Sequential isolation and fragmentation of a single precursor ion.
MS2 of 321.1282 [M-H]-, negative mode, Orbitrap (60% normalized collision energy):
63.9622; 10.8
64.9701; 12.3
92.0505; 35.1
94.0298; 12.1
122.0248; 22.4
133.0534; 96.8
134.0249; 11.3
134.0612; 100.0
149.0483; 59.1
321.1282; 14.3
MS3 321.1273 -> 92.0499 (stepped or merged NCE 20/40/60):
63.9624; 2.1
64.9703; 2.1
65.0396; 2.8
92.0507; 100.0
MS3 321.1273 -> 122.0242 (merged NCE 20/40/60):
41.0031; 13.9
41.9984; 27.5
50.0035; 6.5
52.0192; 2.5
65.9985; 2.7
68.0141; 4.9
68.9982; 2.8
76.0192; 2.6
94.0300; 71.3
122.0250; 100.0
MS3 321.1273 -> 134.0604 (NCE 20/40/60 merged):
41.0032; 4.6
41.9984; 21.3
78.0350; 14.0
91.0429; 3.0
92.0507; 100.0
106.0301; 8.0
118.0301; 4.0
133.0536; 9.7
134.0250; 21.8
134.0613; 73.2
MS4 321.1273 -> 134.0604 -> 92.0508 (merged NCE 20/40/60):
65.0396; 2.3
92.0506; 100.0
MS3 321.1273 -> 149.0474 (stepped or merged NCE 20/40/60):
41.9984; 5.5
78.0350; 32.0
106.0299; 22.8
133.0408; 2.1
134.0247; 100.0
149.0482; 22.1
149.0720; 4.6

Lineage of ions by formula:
C16H21N2O3S- -(C10H15NO3S)-> C6H6N-
C16H21N2O3S- -(C8H13NO2S)-> C8H8NO- -(C2H2O)-> C6H6N-
1. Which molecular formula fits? C16H22N2O3S
2. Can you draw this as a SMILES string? CC(=O)Nc1ccc(S(=O)(=O)NCC2CC3CCC2C3)cc1
